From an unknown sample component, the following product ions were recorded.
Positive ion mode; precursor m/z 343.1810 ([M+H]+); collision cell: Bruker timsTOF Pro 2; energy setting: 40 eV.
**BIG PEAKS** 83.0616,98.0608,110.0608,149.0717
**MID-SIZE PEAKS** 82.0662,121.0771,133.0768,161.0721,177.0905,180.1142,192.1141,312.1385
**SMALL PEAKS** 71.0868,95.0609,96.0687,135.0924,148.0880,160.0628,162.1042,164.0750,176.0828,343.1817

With [M+H]+ as the ion type, we get M = 343.1810 - 1.0073 = 342.1737.
Taking C15H26N4O3S from the 43 candidates at 10 ppm (+3.4 ppm error, RDBE 5).
Explaining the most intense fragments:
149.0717 C8H9N2O+, loss of C7H18N2O2S
121.0771 C7H9N2+, loss of C8H18N2O3S
110.0608 C6H8NO+, loss of C9H19N3O2S
98.0608 C5H8NO+, loss of C10H19N3O2S
83.0616 C4H7N2+, loss of C11H20N2O3S
Answer: C15H26N4O3S, CN1C(=O)CC(CNS(=O)(=O)CC(C)(C)C)C1c1nccn1C
